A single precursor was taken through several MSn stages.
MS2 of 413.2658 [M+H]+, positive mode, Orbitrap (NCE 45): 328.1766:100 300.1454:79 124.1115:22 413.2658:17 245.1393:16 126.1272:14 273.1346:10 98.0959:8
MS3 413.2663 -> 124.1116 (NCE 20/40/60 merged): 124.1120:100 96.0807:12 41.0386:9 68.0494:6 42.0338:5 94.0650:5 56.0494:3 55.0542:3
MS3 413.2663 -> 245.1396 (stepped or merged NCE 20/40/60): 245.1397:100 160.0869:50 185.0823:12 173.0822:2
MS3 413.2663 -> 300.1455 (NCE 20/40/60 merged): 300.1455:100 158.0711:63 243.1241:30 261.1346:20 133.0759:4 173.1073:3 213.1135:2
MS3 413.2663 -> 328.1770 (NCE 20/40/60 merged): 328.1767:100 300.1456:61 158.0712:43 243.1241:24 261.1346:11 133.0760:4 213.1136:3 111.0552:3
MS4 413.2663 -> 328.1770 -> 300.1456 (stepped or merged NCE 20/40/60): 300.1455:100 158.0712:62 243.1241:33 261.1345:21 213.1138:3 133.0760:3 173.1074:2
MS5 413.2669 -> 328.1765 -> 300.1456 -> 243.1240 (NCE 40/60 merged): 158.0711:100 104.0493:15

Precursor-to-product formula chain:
C22H33N6O2+ -(C14H19N5O2)-> C8H14N+
C22H33N6O2+ -(C9H16N2O)-> C13H17N4O+
C22H33N6O2+ -(C7H15N)-> C15H18N5O2+
C22H33N6O2+ -(C5H11N)-> C17H22N5O2+ -(C2H4)-> C15H18N5O2+ -(C2H3NO)-> C13H15N4O+
- what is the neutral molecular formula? C22H32N6O2
- Proposed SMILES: N1(CCCNC(=O)c2nc(N3CCOCC3)c3c(C)cc(C)nc3n2)CCCCC1
